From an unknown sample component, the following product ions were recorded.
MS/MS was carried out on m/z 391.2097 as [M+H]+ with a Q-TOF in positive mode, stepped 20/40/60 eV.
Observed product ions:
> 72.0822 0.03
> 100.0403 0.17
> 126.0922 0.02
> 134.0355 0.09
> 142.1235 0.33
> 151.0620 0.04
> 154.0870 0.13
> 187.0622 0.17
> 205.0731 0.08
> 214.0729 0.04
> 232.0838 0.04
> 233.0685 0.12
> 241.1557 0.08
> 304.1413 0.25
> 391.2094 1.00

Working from [M+H]+: M = 391.2097 - 1.0073 = 390.2024 Da.
10 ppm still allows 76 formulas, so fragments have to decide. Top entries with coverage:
C15H27FN6O5 -0.7 ppm, 98%
C18H26N6O4 +2.2 ppm, 100%
C18H34N2O3S2 +3.4 ppm, 94%
Formula C18H26N6O4 matches the most product ion signal (+2.2 ppm, 9 rings plus double bonds).
Assign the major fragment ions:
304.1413 C14H18N5O3+, loss of morpholine (C4H9NO)
187.0622 C9H7N4O+, loss of C9H20N2O3
154.0870 C8H12NO2+, loss of C10H15N5O2
142.1235 C8H16NO+, loss of C10H11N5O3
100.0403 C4H6NO2+, loss of C14H21N5O2
Observed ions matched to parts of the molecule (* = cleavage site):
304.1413 *C(C)C(C)NC(=O)CCC(=O)Nc1ccc2[nH]c(=O)[nH]c2n1
154.0870 *C(=O)CCC(=O)NC(C)C(*)C
142.1235 *C(C)C(C)N1CCOCC1
The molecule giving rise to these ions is CC(NC(=O)CCC(=O)Nc1ccc2[nH]c(=O)[nH]c2n1)C(C)N1CCOCC1 (C18H26N6O4).
